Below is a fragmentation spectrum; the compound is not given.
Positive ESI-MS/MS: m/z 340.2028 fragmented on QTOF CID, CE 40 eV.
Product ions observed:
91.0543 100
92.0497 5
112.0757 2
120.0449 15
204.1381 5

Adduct [M+H]+ -> M = 340.2028 - 1.0073 = 339.1955 Da
Mass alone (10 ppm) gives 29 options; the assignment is C20H25N3O2, error +2.5 ppm, RDBE 10.
Which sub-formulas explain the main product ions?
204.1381 C13H18NO+, loss of C7H8N2O
120.0449 C7H6NO+, loss of C13H20N2O
92.0497 C6H6N+, loss of C14H20N2O2
91.0543 C7H7+, loss of C13H19N3O2; benzyl/tropylium
Fragment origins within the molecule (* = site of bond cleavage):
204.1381 *C(C)C1CN(Cc2ccccc2)CCO1
120.0449 *C(=O)c1ccc(C)nc1
92.0497 *c1ccc(C)nc1
91.0543 *Cc1ccccc1
Correct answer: Cc1ccc(C(=O)NC(C)C2CN(Cc3ccccc3)CCO2)cn1 with formula C20H25N3O2
This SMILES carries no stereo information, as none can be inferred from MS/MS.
